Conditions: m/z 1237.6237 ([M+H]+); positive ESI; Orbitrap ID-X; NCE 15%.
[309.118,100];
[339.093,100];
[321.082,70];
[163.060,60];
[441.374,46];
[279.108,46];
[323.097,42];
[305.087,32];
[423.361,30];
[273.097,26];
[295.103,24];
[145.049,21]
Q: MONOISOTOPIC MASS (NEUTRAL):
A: 1236.6139
Q: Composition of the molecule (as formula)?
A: C59H96O27
Q: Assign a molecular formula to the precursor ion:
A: C59H97O27+
Q: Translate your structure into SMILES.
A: CC1OC(OC2C(OC3C(O)C(C(=O)O)OC(OC4CCC5(C)C(CCC6(C)C5CCC57OCC8(CCC(C)(C)CC85)C(O)CC67C)C4(C)C)C3OC3OC(CO)C(OC4OCC(O)C(O)C4O)C(O)C3O)OC(CO)C(O)C2O)C(O)C(O)C1O
Q: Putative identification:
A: Primulic acid 2
Q: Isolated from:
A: Primula veris
